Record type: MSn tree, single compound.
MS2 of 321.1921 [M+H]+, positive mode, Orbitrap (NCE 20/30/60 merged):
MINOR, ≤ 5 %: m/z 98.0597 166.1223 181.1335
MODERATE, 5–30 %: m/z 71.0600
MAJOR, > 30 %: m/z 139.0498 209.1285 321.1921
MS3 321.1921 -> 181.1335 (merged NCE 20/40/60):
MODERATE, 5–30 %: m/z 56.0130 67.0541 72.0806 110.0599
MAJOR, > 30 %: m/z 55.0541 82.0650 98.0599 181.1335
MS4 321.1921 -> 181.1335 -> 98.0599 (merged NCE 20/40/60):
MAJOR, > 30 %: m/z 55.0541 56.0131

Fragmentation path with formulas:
C16H25N4O3+ -(C6H8N2O2)-> C10H17N2O+ -(C5H9N)-> C5H8NO+
formula	C16H24N4O3
smiles	C1(C(=O)N2CCCC2)CCN(C(=O)c2cn(C)nc2OC)CC1
